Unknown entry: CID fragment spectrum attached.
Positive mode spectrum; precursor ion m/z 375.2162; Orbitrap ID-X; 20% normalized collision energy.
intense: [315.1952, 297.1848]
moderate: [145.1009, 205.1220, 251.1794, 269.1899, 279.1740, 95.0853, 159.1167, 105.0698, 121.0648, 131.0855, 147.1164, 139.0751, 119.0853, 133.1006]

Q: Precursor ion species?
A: [M+H-H2O]+
Q: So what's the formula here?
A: C22H32O6
Q: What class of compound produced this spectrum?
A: Lipids and lipid-like molecules / Prenol lipids
Q: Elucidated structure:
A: CC(=O)OCC12CCC(C)C(C)(CCC3=CC(=O)OC3)C1CC(O)C=C2CO
Q: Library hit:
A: Blinin
Q: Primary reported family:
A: Asteraceae
